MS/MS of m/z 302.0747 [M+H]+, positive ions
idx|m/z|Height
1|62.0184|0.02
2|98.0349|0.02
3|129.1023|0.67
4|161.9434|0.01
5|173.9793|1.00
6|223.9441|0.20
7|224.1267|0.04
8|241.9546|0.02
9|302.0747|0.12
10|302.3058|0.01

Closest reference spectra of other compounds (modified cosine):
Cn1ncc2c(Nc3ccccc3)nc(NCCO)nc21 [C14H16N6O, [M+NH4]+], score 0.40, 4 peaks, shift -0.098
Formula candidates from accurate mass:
C13H14F2NO3P (-1.7 ppm), C14H14ClF2NO2 (-2.3 ppm), C10H15N5O2S2 (+2.3 ppm); 24 CHNOPSFCl formulas within 5 ppm
State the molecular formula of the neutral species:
C10H15N5O2S2
Assigned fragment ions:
173.9793 C4H4N3OS2+, 129.1023 C6H13N2O+
Give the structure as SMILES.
NC(=O)C1CCN(C(=O)CSc2nnc(N)s2)CC1
MS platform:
Orbitrap ID-X
Energy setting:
15% (normalized)
